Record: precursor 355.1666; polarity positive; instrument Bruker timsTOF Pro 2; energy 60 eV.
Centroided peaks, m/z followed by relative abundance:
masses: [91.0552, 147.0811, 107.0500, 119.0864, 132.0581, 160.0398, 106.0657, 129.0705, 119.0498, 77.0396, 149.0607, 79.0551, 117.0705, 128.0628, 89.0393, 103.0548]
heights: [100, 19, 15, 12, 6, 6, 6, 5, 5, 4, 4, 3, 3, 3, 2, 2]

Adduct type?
[M+H]+
Calc. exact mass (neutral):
354.1580
PRECURSOR_FORMULA:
C20H23N2O4+
What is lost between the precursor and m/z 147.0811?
C10H12N2O3
Anything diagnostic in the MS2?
91.0552 = benzyl/tropylium, 77.0396 = phenyl
Provide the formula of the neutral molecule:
C20H22N2O4
What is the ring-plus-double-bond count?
11
Write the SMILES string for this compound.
c1c(CNC(=O)NC2CC(C)Oc3ccccc32)cccc1C(=O)OC
